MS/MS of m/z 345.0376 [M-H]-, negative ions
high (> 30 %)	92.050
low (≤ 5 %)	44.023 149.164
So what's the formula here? C16H14N2O3S2
Major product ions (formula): 92.050 C6H6N-
Compound: 2-{[2-(furan-2-yl)-1,3-thiazol-4-yl]methanesulfinyl}-N-phenylacetamide
Report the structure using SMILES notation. c1cccc(NC(=O)CS(=O)Cc2csc(-c3ccco3)n2)c1
MS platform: Bruker timsTOF Pro 2
Which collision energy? 60 eV
CCS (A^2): 198.0
